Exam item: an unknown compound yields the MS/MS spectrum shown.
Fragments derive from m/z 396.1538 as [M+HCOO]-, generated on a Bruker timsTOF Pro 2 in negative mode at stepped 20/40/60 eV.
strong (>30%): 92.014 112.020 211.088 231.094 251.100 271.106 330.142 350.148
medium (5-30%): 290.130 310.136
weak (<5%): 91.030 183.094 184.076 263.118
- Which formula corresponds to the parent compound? C18H20F3N3O
- Deduced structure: O=C(NCc1ccc[nH]1)C1CN(Cc2ccccc2)CC1C(F)(F)F
